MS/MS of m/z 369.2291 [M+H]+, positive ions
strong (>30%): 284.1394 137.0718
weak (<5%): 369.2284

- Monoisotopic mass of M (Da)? 368.2212
- Formula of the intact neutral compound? C21H28N4O2
- Determine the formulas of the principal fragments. 284.1394 C16H18N3O2+; 137.0718 C7H9N2O+
- Best-matching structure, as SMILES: C(=O)(c1c(C)nn(C)c1C)N(CC(=O)N1CCCCC1)c1ccc(C)cc1
- Which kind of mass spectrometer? Bruker timsTOF Pro 2
- Energy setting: 20 eV
- CCS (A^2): 195.8
